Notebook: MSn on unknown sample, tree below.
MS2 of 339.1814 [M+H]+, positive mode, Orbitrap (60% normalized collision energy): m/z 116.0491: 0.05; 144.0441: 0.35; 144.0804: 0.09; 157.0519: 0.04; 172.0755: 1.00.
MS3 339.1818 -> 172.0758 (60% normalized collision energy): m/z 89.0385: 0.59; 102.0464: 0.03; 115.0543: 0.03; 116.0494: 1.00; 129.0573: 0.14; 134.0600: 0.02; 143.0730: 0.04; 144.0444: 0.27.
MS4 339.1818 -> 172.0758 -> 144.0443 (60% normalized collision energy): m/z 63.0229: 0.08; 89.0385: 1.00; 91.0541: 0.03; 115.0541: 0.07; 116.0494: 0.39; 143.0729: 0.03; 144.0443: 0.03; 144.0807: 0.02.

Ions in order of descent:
C19H23N4O2+ -(C8H13N3O)-> C11H10NO+ -(C2H4)-> C9H6NO+
formula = C19H22N4O2
smiles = CCn1cc(C(=O)N2CCCC(c3nc(C)no3)C2)c2ccccc21
